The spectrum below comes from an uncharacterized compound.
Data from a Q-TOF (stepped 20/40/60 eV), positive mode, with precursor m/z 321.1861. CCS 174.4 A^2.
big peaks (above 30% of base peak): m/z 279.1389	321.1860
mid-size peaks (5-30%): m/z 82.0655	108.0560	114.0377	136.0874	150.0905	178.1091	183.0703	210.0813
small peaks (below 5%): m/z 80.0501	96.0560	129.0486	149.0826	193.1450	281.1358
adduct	[M+H]+
formula	C15H24N6S
smiles	CC(C)c1nsc(N2CCC(c3nncn3C(C)C)CC2)n1
